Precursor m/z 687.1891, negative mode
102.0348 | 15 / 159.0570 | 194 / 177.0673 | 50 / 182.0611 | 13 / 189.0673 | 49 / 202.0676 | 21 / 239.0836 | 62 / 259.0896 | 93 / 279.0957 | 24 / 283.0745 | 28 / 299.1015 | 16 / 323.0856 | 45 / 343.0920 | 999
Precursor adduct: [2M-H]-
Write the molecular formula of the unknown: C15H15F3N2O4
Q: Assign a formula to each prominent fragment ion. 189.0673 C10H9N2O2-, 177.0673 C9H9N2O2-
SMILES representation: CNC(=O)c1cccc(C(=O)N2CC(C(=O)O)C(C(F)(F)F)C2)c1
MS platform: Bruker timsTOF Pro 2
CE: stepped 20/40/60 eV
CCS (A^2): 235.5
